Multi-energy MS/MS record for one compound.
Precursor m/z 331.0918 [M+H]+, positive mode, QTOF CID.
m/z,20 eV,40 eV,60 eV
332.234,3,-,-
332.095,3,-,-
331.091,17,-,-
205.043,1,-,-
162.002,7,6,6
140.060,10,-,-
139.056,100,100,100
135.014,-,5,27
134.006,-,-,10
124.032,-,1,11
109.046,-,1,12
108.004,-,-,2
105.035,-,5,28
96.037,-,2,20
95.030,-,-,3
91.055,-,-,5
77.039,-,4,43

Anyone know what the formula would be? C17H15FN2O2S
Give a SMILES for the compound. COc1ccc(CN(C)C(=O)c2ccc3ncsc3c2)cc1F
Name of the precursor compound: N-[(3-fluoro-4-methoxyphenyl)methyl]-N-methyl-1,3-benzothiazole-6-carboxamide
